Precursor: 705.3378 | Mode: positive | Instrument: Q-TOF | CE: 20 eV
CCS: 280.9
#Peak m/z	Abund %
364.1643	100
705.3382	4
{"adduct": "[2M+Na]+", "formula": "C19H23N3O3"}
